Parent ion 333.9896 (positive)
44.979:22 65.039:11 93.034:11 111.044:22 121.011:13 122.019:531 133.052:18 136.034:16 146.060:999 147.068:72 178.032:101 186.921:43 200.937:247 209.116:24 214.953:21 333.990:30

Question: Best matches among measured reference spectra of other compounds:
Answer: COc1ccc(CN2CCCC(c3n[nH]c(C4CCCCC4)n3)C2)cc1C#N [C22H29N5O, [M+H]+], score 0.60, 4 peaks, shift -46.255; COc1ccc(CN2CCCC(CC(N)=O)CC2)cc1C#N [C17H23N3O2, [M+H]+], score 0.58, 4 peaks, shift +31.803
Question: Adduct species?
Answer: [M+H]+
Question: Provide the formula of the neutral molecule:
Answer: C15H12BrNOS
Question: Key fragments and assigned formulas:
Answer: 200.937 C7H6BrS+, 186.921 C6H4BrS+, 178.032 C9H8NOS+, 147.068 C9H9NO+, 146.060 C9H8NO+, 122.019 C7H6S+
Question: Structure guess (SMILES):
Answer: Brc1ccc(SCCc2nc3ccccc3o2)cc1
Question: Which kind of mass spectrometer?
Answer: Orbitrap ID-X
Question: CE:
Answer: NCE 45
